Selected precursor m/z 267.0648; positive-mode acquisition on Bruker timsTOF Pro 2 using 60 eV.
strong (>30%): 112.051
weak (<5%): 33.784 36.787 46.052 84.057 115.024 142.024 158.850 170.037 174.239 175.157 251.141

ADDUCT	[M+H]+
NEUTRAL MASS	266.0571
CANDIDATE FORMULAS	C8H14N2O6S (+1.0 ppm), C11H11ClN4O2 (+1.8 ppm), C9H7FN6O3 (+4.3 ppm), C9H16ClN2O3P (-4.4 ppm), C12H6N6O2 (+8.6 ppm); 36 CHNOPSFCl formulas within 10 ppm
FORMULA	C11H11ClN4O2
FRAGMENTS	112.051 C4H6N3O+, 84.057 C3H6N3+
RDBE	8
GROUPS	amide; benzene ring; aryl chloride
NAME	N-(2-chlorophenyl)-2-(1-methyl-5-oxo-4,5-dihydro-1H-1,2,4-triazol-4-yl)acetamide
SMILES	Clc1ccccc1NC(=O)Cn1cnn(C)c1=O
